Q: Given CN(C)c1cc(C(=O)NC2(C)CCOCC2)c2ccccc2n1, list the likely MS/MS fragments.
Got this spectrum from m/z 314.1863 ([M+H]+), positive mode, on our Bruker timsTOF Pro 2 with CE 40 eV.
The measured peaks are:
172.0635 [5] | 173.0710 [7] | 201.0900 [8] | 214.0980 [3] |
216.1137 [100] | 314.1862 [5]
CCS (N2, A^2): 181.5
